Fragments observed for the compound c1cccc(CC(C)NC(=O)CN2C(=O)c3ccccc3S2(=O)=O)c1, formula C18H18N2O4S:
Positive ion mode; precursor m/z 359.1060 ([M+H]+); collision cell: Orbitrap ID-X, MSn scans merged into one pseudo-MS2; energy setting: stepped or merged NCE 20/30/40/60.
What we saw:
[[51.0229 10],[63.0229 3],[65.0385 28],[66.0464 3],[76.0307 3],[77.0385 21],[91.0540 100],[95.0491 10],[104.0256 6],[104.0494 5],[105.0334 7],[105.0447 4],[119.0853 30],[132.0443 7],[136.1119 3],[168.9954 19],[196.0062 45],[224.0013 17],[241.0279 20],[359.1061 13]]
